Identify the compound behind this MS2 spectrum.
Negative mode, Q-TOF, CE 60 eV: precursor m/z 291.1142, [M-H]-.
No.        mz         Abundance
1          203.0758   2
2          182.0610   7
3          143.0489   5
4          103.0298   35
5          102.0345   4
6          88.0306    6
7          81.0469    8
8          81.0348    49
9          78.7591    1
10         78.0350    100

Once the [M-H]- adduct is accounted for, M = 291.1142 + 1.0073 = 292.1215 Da.
We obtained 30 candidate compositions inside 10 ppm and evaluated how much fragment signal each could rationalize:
C9H18FN6O2P +0.6 ppm, 100%
C18H16N2O2 +1.0 ppm, 99%
C8H14F2N8O2 +2.4 ppm, 100%
C15H17FN2O3 -2.9 ppm, 100%
Coverage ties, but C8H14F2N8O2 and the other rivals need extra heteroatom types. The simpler C18H16N2O2 is right (+1.0 ppm; RDBE 12).
The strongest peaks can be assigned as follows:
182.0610 C12H8NO-, loss of C6H7NO
103.0298 C6H3N2-, loss of C12H12O2
102.0345 C7H4N-, loss of C11H11NO2
88.0306 C7H4-, loss of C11H11N2O2
81.0348 C5H5O-, loss of C13H10N2O
78.0350 C5H4N-, loss of C13H11NO2
Fragment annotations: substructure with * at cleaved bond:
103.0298 *NC(*)c1cccnc1
102.0345 *NC(*)c1ccccc1
88.0306 *C(*)c1ccccc1
81.0348 *c1coc(C)c1
Our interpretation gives 5-methyl-N-[phenyl(pyridin-3-yl)methyl]furan-3-carboxamide (C18H16N2O2): Cc1cc(C(=O)NC(c2ccccc2)c2cccnc2)co1
